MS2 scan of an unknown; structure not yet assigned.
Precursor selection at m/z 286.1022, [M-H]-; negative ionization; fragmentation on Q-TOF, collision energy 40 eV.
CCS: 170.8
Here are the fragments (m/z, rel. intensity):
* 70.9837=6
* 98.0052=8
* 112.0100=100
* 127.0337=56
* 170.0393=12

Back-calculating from [M-H]-, 286.1022 + 1.0073 yields a neutral mass of 287.1095 Da.
Taking C15H17N3OS from the 30 candidates at 10 ppm (+0.8 ppm error, RDBE 9).
Key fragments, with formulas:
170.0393 C6H8N3OS-, loss of C9H8
127.0337 C5H7N2S-, loss of C10H9NO
112.0100 C4H4N2S-, loss of C11H12NO
We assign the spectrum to N-(2,3-dihydro-1H-inden-1-yl)-3-methyl-5-(methylamino)-1,2-thiazole-4-carboxamide, formula C15H17N3OS, SMILES CNc1snc(C)c1C(=O)NC1CCc2ccccc21.
